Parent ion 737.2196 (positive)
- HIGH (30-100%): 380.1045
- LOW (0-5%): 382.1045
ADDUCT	[2M+Na]+
FORMULA	C18H19N3O3S
INSTRUMENT	Bruker timsTOF Pro 2
COLLISION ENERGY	40 eV
CCS	262.4
